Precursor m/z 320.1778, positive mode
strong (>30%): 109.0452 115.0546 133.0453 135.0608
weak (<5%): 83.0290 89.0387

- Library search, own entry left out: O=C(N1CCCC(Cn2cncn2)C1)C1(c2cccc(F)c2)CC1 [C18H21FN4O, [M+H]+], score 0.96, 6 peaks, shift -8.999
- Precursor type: [M+H]+
- Candidate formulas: C14H23F2N3O3 (-0.7 ppm), C17H22FN3O2 (+2.9 ppm), C12H22F5N3O (+7.0 ppm); 24 CHNOPSFCl formulas within 10 ppm
- Formula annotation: C17H22FN3O2
- Which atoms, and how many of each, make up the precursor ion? C17H23FN3O2+
- Determine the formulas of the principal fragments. 135.0608 C9H8F+, 133.0453 C9H6F+, 115.0546 C9H7+, 109.0452 C7H6F+
- Which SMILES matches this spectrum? CNC(=O)CN1CCN(C(=O)C2(c3ccc(F)cc3)CC2)CC1
- Known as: 2-{4-[1-(4-fluorophenyl)cyclopropanecarbonyl]piperazin-1-yl}-N-methylacetamide
- MS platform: Bruker timsTOF Pro 2
- Which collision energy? 60 eV
- Collision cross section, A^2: 178.3
